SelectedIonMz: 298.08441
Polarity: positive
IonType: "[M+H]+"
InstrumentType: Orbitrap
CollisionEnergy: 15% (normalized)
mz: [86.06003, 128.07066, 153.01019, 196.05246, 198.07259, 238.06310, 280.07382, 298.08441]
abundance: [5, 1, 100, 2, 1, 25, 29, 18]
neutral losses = H2O (water) to 280.07382; C2H4O2 (acetic acid) to 238.06310
formula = C14H16ClNO4
name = 2-[4-(2-chloro-3-methylbenzoyl)morpholin-3-yl]acetic acid
smiles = Cc1cccc(C(=O)N2CCOCC2CC(=O)O)c1Cl
